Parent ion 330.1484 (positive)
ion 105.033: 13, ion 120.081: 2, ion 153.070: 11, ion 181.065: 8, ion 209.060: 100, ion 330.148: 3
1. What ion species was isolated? [M+H]+
2. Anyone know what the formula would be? C22H19NO2
3. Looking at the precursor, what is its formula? C22H20NO2+
4. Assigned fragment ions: 209.060 C14H9O2+; 153.070 C12H9+; 105.033 C7H5O+
5. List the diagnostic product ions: 105.033 = benzoyl
6. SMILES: CCc1ccccc1NC(=O)c1ccc(C(=O)c2ccccc2)cc1
7. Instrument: Orbitrap ID-X
8. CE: NCE 45%
